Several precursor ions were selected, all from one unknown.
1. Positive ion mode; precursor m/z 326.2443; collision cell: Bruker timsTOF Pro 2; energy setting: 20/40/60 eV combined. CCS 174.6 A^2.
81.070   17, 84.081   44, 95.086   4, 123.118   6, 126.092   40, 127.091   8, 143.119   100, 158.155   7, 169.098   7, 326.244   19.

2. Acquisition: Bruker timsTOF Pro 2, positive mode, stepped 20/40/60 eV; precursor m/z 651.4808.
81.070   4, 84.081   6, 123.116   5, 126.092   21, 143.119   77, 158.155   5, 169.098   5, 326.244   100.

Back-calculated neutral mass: 325.2370 from 326.2443 as [M+H]+, 325.2368 from 651.4808 as [2M+H]+.
Question: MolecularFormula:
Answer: C17H31N3O3
Question: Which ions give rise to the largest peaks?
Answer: from the [M+H]+ precursor, 158.155 C9H20NO+, 143.119 C7H15N2O+, 126.092 C7H12NO+, 84.081 C5H10N+, 81.070 C6H9+
Question: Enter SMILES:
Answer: CC(=O)N1CCC(NC(=O)NCC2(C(C)CCO)CCC2)CC1
